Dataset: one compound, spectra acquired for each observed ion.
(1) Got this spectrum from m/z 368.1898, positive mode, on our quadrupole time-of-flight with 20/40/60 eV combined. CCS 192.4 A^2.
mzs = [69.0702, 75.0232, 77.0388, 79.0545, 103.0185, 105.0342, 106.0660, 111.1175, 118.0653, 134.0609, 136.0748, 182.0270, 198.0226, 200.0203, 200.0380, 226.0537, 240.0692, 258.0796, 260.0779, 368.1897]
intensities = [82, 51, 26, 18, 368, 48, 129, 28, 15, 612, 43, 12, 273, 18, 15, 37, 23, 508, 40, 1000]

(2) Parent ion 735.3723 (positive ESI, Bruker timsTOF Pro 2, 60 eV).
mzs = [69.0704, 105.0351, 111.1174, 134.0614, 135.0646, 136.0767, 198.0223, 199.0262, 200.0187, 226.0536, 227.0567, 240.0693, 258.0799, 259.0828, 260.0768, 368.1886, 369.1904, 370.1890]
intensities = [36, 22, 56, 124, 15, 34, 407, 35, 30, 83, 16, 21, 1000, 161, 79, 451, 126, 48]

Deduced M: 367.1825 from 368.1898 as [M+H]+, 367.1825 from 735.3723 as [2M+H]+.
Formula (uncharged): C19H29NO4S. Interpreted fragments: from the [2M+H]+ precursor, 368.1886 C19H30NO4S+, 258.0799 C11H16NO4S+, 226.0536 C10H12NO3S+, 198.0223 C8H8NO3S+, 134.0614 C8H8NO+. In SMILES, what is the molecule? COCCS(=O)(=O)c1ccc(C(=O)N(C)C2CCC(C)(C)CC2)cc1.
